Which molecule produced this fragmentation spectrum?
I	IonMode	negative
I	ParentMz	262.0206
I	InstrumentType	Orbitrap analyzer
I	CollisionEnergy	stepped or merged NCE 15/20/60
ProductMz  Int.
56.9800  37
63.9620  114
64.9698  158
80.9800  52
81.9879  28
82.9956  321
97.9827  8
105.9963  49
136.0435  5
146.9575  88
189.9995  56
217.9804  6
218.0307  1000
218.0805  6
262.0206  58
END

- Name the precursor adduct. [M-H]-
- Candidate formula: C9H13NO4S2
- Structure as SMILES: CCN(CC)S(=O)(=O)c1csc(C(=O)O)c1
